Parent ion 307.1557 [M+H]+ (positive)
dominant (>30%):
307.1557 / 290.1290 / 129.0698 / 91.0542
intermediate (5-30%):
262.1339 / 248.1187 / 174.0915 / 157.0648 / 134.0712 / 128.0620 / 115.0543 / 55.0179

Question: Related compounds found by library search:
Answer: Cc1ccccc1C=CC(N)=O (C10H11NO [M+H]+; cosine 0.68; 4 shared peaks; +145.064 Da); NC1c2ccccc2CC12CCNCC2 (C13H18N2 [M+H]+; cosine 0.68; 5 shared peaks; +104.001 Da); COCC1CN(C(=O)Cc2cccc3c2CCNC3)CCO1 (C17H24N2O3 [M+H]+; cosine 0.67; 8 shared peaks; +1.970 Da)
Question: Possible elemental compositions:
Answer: C18H18N4O (+1.2 ppm), C14H23FO6 (+1.8 ppm), C8H16F2N10O (+2.5 ppm), C10H22N6O3S (+3.3 ppm); 14 CHNOPSFCl formulas within 5 ppm
Question: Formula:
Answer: C18H18N4O
Question: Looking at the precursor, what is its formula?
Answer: C18H19N4O+
Question: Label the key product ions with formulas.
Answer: 290.1290 C18H16N3O+; 129.0698 C10H9+; 91.0542 C7H7+
Question: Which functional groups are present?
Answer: lactam; nitrile; benzene ring; pyridine
Question: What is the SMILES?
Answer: Cc1cc(NC2CCC(=O)NC2c2ccccc2)ncc1C#N
Question: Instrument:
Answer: Orbitrap ID-X, MSn scans merged into one pseudo-MS2
Question: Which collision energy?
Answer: stepped or merged NCE 20/30/40/60
